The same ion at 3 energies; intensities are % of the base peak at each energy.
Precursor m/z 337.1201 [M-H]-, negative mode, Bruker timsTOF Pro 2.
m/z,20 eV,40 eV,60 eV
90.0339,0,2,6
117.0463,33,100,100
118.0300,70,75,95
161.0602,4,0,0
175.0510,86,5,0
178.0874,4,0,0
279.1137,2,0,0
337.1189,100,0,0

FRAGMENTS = 175.0510 C9H7N2O2-, 118.0300 C7H4NO-
FORMULA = C19H18N2O4
SMILES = C(=O)(O)CC(NC(=O)COc1ccc(C#N)cc1)c1ccc(C)cc1
